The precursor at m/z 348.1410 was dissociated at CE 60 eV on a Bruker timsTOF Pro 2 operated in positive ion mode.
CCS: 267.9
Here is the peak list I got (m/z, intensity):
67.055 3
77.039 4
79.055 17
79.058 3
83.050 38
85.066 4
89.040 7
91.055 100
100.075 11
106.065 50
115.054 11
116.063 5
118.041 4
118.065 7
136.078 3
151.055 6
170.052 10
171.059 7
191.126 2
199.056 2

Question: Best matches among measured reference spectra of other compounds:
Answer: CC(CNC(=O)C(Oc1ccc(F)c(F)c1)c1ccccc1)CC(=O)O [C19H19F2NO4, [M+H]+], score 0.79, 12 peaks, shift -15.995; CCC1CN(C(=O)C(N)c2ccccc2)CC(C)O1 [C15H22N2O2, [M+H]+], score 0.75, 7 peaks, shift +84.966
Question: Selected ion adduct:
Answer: [M+H]+
Question: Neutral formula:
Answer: C19H19F2NO3
Question: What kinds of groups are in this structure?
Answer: amide; benzene ring; aryl fluoride
Question: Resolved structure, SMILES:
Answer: O=C(NC1CCOCC1)C(Oc1ccc(F)c(F)c1)c1ccccc1
